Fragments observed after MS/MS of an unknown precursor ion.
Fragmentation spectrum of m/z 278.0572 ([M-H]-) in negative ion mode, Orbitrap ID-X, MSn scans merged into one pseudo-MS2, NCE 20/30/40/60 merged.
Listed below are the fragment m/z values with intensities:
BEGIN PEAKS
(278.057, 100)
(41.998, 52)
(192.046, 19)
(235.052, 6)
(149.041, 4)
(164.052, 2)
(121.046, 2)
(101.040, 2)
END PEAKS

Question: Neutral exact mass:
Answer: 279.0655
Question: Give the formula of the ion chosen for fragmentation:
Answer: C12H9FN3O4-
Question: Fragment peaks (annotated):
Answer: 235.052 C11H8FN2O3-, 192.046 C10H7FNO2-, 149.041 C9H6FO-, 41.998 CNO-
Question: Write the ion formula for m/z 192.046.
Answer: C10H7FNO2-
Question: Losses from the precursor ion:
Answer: CHNO (isocyanic acid) to 235.052
Question: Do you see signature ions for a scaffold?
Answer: 41.998 = cyanate
Question: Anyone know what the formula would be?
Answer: C12H10FN3O4
Question: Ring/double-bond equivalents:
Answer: 9
Question: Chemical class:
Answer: Azolidines / Imidazolidines
Question: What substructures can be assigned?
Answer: amide, imide, urea, benzene ring, aryl fluoride
Question: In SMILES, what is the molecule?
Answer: NC(=O)C1CC2(NC(=O)NC2=O)c2cc(F)ccc2O1
Question: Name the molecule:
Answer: Fidarestat
